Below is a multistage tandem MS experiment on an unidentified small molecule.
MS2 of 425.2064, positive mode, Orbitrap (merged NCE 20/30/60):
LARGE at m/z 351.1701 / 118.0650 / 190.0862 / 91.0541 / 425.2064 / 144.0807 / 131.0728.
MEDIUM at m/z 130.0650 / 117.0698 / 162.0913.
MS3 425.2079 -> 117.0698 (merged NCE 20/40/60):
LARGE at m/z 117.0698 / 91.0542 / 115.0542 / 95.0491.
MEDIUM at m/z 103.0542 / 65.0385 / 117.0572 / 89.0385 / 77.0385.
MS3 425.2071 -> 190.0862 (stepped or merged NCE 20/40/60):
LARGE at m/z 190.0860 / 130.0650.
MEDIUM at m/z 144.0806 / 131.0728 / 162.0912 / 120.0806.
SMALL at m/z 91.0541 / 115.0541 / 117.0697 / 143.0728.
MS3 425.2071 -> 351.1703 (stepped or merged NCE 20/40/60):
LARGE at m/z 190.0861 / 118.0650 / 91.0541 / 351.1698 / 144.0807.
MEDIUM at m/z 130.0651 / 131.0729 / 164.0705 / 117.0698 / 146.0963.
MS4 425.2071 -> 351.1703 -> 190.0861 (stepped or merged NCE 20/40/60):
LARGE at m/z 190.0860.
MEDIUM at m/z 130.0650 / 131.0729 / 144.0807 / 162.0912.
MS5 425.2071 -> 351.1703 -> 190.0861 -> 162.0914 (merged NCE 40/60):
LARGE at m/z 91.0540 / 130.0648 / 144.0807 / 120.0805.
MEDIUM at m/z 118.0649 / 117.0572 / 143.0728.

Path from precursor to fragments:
C24H29N2O5+ -(C15H20N2O5)-> C9H9+
C24H29N2O5+ -(C13H17NO3)-> C11H12NO2+
C24H29N2O5+ -(C3H6O2)-> C21H23N2O3+ -(C10H11NO)-> C11H12NO2+ -(CO)-> C10H12NO+
Adduct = [M+H]+
Formula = C24H28N2O5
Smiles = CCOC(=O)C(CCc1ccccc1)NC1CCc2ccccc2N(CC(=O)O)C1=O
Name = benazepril
